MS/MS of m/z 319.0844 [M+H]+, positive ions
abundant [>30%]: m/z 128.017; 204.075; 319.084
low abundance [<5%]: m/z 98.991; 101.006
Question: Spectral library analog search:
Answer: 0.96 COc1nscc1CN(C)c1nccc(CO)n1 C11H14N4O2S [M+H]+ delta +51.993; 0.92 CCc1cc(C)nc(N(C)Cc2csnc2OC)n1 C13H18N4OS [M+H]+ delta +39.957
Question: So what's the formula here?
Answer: C12H13F3N4OS
Question: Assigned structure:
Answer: COc1nscc1CN(C)c1nc(C)cc(C(F)(F)F)n1
Question: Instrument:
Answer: Bruker timsTOF Pro 2
Question: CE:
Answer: 20 eV
